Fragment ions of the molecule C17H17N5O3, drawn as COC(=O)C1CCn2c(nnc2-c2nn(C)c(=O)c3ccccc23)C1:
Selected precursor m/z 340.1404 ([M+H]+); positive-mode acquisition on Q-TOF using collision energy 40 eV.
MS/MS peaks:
# intense
280.1198	340.1416
# moderate
236.0831	237.0898	251.0937
# faint
95.0609	130.0299	186.0673	209.0938	212.0824	223.0960	241.0963	278.1041	297.1114
Ion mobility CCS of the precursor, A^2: 178.5
